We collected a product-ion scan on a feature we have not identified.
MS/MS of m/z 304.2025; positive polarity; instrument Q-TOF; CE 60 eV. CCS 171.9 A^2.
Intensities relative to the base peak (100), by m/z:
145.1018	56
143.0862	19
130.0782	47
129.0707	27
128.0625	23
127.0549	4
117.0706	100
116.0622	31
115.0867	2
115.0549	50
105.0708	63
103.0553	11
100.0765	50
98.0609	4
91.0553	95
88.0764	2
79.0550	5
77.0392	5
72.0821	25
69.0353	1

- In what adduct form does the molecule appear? [M+H]+
- Molecular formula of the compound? C17H25N3O2
- Annotation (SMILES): CC(C)(CNC(=O)NC1CCCCc2ccccc21)C(N)=O
- What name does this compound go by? 2,2-dimethyl-3-[({6,7,8,9-tetrahydro-5H-benzo[7]annulen-5-yl}carbamoyl)amino]propanamide
